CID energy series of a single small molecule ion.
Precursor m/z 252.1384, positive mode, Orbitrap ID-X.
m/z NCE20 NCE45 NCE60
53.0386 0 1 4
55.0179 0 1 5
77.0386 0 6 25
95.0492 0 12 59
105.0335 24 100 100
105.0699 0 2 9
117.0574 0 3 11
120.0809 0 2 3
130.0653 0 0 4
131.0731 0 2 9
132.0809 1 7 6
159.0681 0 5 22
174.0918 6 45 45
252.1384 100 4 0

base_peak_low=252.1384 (C17H18NO+); base_peak_high=105.0335 (C7H5O+)
Adduct	[M+H]+
Formula	C17H17NO
Smiles	c1(C)ccc(C)c(NC=CC(=O)c2ccccc2)c1
